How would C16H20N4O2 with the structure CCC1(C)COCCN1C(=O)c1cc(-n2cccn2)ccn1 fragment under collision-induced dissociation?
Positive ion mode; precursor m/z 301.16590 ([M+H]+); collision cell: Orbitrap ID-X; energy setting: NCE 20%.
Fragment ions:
strong (>30%): 215.09285
medium (5-30%): 233.10353 190.06113
